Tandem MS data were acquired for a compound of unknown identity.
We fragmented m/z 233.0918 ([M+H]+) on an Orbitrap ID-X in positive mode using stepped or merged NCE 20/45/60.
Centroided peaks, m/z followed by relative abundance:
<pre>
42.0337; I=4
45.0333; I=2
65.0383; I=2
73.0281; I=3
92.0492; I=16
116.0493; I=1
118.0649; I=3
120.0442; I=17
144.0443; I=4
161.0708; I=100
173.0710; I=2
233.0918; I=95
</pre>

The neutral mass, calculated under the [M+H]+ assumption, is 233.0918 - 1.0073 = 232.0845 Da.
Tolerance 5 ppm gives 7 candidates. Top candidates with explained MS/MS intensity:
C10H14F2N2S -0.2 ppm, 16%
C12H12N2O3 -1.2 ppm, 100%
C7H13ClN6O +2.5 ppm, 84%
C6H13N6O2P +3.3 ppm, 100%
C7H12F4N2O2 +4.5 ppm, 6%
Tied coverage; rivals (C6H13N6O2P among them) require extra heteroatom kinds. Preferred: C12H12N2O3, -1.2 ppm, RDBE 8.
Fragment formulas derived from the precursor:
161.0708 C9H9N2O+, loss of C3H4O2
144.0443 C9H6NO+, loss of C3H7NO2
73.0281 C3H5O2+, loss of C9H8N2O
Substructure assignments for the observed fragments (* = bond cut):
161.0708 *n1c(C)nc2ccccc2c1=O
73.0281 *CCC(=O)O
Taken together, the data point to 3-(2-METHYL-4-OXO-4H-QUINAZOLIN-3-YL)-PROPIONIC ACID (C12H12N2O3; Cc1nc2ccccc2c(=O)n1CCC(=O)O).
